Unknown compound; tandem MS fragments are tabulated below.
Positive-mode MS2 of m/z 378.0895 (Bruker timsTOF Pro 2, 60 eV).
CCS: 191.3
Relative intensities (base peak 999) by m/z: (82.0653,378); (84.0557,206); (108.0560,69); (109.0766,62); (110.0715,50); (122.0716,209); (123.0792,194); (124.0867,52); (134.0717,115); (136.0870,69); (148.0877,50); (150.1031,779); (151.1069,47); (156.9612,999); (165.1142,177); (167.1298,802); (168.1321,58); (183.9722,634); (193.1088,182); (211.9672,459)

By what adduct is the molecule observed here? [M+H]+
Which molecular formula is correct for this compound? C17H17Cl2N5O
Candidate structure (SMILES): Cn1cnnc1C1CCN(C(=O)c2cc3c(Cl)c(Cl)ccc3[nH]2)CC1
